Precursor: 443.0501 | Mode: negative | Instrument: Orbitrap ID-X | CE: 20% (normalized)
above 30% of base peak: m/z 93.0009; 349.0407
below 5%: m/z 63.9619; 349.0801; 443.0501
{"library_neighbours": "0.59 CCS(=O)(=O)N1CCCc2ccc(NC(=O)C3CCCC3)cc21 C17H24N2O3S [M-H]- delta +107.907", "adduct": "[M-H]-", "candidate_formulas": "C18H21ClN2O5S2 (-1.5 ppm), C11H24Cl2FN4O5PS (+1.7 ppm), C25H17O4PS (-2.6 ppm), C20H9FN8O2S (+4.6 ppm); 196 CHNOPSFCl formulas within 5 ppm", "formula": "C18H21ClN2O5S2", "fragments": "349.0407 C16H14ClN2O3S-; 93.0009 C2H5O2S-; 63.9619 O2S-", "rdbe": "9", "smiles": "CCS(=O)(=O)N1CCCc2cc(NS(=O)(=O)c3cc(Cl)ccc3OC)ccc21"}
